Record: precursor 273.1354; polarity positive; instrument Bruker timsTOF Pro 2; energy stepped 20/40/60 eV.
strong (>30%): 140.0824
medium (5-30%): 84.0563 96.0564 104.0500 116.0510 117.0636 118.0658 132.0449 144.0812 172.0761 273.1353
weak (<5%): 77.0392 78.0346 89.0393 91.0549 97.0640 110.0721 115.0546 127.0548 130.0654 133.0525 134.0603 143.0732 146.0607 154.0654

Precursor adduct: [M+H]+. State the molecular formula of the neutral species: C14H16N4O2. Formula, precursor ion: C14H17N4O2+. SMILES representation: Cc1cn(CC(O)COc2cccc3[nH]ccc23)nn1.
